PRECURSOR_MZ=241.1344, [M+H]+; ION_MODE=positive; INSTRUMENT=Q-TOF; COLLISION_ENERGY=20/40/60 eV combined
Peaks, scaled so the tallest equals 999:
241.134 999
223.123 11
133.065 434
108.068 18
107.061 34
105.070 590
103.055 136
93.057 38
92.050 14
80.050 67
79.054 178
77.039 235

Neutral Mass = 240.1263
Precursor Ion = C15H17N2O+
Fragments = 133.065 C9H9O+; 105.070 C8H9+; 77.039 C6H5+
Diagnostic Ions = 77.039 = phenyl
Formula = C15H16N2O
Rdbe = 9
Groups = amide; benzene ring; pyridine
Smiles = Cc1cc(C)cc(C(=O)NCc2ccncc2)c1
Name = 3,5-dimethyl-N-[(pyridin-4-yl)methyl]benzamide
